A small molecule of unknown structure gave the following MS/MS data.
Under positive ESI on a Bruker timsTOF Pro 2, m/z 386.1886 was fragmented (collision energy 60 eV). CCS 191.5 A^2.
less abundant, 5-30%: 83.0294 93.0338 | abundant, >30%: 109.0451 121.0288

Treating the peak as [M+H]+ leaves a neutral of 386.1886 - 1.0073 = 385.1813 Da.
Formula: C21H24FN3O3, +3.0 ppm, RDBE 11 (one of 73 candidates at 10 ppm).
Which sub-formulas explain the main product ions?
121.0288 C7H5O2+, loss of C14H20FN3O
109.0451 C7H6F+, loss of C14H19N3O3; fluorobenzyl
93.0338 C6H5O+, loss of C15H20FN3O2
Record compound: 2-(carbamoylmethoxy)-N-{1-[(4-fluorophenyl)methyl]piperidin-4-yl}benzamide [C21H24FN3O3] C(Oc1ccccc1C(=O)NC1CCN(Cc2ccc(F)cc2)CC1)C(N)=O
